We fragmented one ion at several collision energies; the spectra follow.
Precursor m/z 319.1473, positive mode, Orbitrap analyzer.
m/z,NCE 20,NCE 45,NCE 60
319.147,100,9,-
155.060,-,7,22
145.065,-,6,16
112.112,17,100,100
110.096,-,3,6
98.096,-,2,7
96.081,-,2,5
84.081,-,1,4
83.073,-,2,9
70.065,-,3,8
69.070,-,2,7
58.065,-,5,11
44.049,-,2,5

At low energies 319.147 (C17H23N2O2S+) dominates the spectrum; 112.112 (C7H14N+) does so at high energies.
Adduct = [M+H]+
Fragments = 112.112 C7H14N+, 58.065 C3H8N+
Formula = C17H22N2O2S
Smiles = CN1CCC(CNS(=O)(=O)c2cccc3ccccc23)CC1
